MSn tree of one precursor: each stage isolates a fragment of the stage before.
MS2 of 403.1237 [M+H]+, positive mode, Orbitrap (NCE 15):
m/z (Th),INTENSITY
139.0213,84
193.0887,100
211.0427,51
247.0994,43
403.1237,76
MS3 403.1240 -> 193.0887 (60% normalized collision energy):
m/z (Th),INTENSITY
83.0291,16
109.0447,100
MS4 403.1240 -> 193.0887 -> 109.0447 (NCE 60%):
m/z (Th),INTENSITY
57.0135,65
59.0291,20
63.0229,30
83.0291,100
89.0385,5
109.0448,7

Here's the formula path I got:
C19H20FN4O3S+ -(C10H10O3S)-> C9H10FN4+ -(C2H4N4)-> C7H6F+
Which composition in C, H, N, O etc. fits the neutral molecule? C19H19FN4O3S. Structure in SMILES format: Cc1ccc(S(=O)(=O)CCC(=O)Nc2ncn(Cc3cccc(F)c3)n2)cc1.
